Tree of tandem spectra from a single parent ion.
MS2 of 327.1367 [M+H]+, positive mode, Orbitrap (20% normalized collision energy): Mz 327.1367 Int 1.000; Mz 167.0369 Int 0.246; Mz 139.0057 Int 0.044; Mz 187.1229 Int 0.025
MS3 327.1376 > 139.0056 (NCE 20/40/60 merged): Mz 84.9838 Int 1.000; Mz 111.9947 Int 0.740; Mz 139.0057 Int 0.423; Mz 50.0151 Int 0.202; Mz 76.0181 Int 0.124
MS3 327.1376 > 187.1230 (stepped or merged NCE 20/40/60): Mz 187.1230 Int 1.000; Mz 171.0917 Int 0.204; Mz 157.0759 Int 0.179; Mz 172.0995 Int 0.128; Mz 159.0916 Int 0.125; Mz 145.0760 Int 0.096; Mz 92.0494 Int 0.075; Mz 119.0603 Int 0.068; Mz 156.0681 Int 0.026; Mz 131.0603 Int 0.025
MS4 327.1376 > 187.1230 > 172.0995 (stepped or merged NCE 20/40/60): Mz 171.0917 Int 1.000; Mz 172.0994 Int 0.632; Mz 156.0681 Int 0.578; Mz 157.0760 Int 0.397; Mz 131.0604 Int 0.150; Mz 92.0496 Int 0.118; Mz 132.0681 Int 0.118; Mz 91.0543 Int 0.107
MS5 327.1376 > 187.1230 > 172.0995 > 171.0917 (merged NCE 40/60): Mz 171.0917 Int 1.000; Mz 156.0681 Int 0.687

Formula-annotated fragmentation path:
C18H20ClN4+ -(C12H16N2)-> C6H4ClN2+
C18H20ClN4+ -(C6H5ClN2)-> C12H15N2+ -(CH3)-> C11H12N2+ -(H)-> C11H11N2+
Question: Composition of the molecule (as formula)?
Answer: C18H19ClN4
Question: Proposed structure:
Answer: CC(C)c1nc2ccccc2n1C1CN(c2ccncc2Cl)C1
